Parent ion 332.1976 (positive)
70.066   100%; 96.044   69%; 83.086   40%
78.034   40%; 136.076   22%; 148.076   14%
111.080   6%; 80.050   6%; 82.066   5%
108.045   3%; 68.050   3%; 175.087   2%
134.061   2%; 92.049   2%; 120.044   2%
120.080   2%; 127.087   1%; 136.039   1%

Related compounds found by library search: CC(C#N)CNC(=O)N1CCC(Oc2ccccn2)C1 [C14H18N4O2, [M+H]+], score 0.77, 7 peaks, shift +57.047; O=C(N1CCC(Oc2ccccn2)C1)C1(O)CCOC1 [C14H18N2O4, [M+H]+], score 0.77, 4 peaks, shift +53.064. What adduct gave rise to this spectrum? [M+H]+. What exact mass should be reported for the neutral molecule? 331.1896. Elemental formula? C18H25N3O3. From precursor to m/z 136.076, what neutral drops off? C10H16N2O2. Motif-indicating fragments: 70.066 = pyrrolinium (proline/pyrrolidine immonium). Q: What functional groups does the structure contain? amide; pyridine; pyrrolidine. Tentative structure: O=C(CC1CCCC1)NCC(=O)N1CCC(Oc2ccccn2)C1. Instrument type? Bruker timsTOF Pro 2. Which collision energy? 60 eV. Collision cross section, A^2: 176.5.
